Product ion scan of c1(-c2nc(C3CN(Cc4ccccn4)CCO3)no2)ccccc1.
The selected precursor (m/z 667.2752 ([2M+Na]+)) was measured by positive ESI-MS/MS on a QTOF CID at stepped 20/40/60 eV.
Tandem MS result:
177.101, 10% / 199.085, 3% / 345.133, 100%
